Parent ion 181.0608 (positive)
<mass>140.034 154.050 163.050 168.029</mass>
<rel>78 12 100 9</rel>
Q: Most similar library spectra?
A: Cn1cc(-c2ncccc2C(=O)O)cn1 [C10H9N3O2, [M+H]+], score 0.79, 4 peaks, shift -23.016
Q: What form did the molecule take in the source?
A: [M+H]+
Q: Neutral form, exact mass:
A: 180.0535
Q: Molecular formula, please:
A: C8H8N2O3
Q: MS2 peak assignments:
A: 163.050 C8H7N2O2+
Q: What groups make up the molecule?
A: carboxylic acid, amide, pyridine
Q: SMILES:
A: CNC(=O)c1ccc(C(=O)O)cn1
Q: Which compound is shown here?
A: 6-(methylcarbamoyl)pyridine-3-carboxylic acid
Q: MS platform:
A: Orbitrap ID-X
Q: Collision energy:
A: NCE 30
